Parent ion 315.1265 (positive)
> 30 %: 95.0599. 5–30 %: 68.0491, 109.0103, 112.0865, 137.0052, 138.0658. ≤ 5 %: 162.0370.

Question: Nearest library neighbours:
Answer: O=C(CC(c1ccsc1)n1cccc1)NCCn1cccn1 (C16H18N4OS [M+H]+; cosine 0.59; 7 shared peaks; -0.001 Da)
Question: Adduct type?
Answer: [M+H]+
Question: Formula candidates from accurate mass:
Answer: C13H16F2N4O3 (+0.6 ppm), C8H22N6O3S2 (-0.8 ppm), C11H18F4N4S (+1.3 ppm), C16H18N4OS (-2.9 ppm); 23 CHNOPSFCl formulas within 5 ppm
Question: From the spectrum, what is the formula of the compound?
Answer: C16H18N4OS
Question: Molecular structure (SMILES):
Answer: O=C(CC(c1ccsc1)n1cccc1)NCCc1cnc[nH]1
Question: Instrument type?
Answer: Orbitrap ID-X
Question: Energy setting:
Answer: 60% (normalized)
